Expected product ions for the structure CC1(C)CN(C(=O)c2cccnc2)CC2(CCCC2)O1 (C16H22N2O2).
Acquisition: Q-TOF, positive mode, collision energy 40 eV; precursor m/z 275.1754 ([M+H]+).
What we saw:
|peak_mz|Abundance [%]|Ion|
|:-:|:-:|:-:|
|79.055|2.0|C6H7+|
|80.050|12.1|C5H6N+|
|81.071|2.4|C6H9+|
|96.082|2.6|C6H10N+|
|108.045|100.0|C6H6NO+|
|140.144|2.0|C9H18N+|
|150.128|6.4|C10H16N+|
|168.139|15.9|C10H18NO+|
|275.176|15.7|C16H23N2O2+|
